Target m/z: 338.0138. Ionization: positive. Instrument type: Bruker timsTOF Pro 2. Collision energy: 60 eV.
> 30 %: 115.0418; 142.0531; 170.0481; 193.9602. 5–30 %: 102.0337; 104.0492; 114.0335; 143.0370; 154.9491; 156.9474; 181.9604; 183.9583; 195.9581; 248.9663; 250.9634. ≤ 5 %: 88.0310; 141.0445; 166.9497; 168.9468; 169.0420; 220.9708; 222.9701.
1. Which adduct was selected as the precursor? [M+H]+
2. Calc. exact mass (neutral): 337.0062
3. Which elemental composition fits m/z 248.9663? C10H6BrN2O+
4. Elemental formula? C13H12BrN3O3
5. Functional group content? ester; amide; methoxy; benzene ring; imidazole; aryl bromide
6. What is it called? methyl 2-{[1-(4-bromophenyl)-1H-imidazol-4-yl]formamido}acetate
7. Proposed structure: COC(=O)CNC(=O)c1cn(-c2ccc(Br)cc2)cn1
